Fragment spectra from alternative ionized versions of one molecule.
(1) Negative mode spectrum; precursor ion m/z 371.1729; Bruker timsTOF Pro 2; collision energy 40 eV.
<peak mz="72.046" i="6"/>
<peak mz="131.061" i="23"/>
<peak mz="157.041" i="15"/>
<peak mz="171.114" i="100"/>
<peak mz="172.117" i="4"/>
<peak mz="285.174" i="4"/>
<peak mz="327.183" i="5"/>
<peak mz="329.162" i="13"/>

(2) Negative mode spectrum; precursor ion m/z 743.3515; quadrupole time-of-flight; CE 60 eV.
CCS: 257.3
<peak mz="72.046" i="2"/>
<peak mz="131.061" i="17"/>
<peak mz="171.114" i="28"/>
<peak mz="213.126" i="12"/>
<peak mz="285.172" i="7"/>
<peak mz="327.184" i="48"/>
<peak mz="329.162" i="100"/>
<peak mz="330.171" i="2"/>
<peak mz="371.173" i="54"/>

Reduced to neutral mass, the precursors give 372.1802 from 371.1729 as [M-H]-; 372.1794 from 743.3515 as [2M-H]-.
1. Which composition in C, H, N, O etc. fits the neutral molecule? C19H24N4O4
2. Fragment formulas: from the [2M-H]- precursor, 329.162 C17H21N4O3-, 327.184 C18H23N4O2-, 213.126 C10H17N2O3-, 171.114 C8H15N2O2-, 131.061 C8H7N2-
3. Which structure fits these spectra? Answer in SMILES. CC(=O)N(CC(=O)O)C1CCCN(C(=O)Cc2cn3ccccc3n2)CC1
